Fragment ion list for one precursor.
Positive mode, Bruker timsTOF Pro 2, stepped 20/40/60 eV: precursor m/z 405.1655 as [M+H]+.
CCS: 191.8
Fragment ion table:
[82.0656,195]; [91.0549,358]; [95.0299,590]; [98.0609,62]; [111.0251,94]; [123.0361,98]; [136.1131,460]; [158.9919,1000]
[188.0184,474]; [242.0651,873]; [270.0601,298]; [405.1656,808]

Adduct [M+H]+ -> M = 405.1655 - 1.0073 = 404.1582 Da
Within 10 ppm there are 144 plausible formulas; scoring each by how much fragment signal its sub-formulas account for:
C18H26F2N2O4S +0.2 ppm, 100%
C16H20F4N6O2 -0.4 ppm, 100%
C14H25FN8OS2 +1.4 ppm, 100%
C21H25FN2O3S +3.0 ppm, 100%
Coverage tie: C21H25FN2O3S and C16H20F4N6O2. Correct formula C21H25FN2O3S, mass error +3.0 ppm, RDBE 10.
Peak-by-peak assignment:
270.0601 C12H13FNO3S+, loss of C9H13N
242.0651 C11H13FNO2S+, loss of C10H13NO
188.0184 C7H7FNO2S+, loss of C14H19NO
158.9919 C6H4FO2S+, loss of C15H22N2O
98.0609 C5H8NO+, loss of C16H18FNO2S
95.0299 C6H4F+, loss of C15H22N2O3S
82.0656 C5H8N+, loss of C16H18FNO3S
Identification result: 1-(2-fluorobenzenesulfonyl)-N-(3-phenylpropyl)piperidine-4-carboxamide (C21H25FN2O3S) with SMILES O=C(NCCCc1ccccc1)C1CCN(S(=O)(=O)c2ccccc2F)CC1.
